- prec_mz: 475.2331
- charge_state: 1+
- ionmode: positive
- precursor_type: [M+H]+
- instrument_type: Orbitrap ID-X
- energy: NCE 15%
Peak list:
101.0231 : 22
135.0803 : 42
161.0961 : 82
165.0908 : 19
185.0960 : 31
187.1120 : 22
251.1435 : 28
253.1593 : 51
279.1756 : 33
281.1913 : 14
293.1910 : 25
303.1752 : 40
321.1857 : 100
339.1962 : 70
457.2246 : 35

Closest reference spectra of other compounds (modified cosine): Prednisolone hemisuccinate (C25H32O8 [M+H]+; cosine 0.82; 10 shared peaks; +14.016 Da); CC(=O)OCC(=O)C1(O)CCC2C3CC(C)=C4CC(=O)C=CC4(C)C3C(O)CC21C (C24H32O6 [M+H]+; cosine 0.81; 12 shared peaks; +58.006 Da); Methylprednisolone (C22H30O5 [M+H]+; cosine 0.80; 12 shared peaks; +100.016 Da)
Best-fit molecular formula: C26H34O8
Write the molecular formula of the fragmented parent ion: C26H35O8+
Formula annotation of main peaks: 339.1962 C22H27O3+; 321.1857 C22H25O2+; 161.0961 C11H13O+
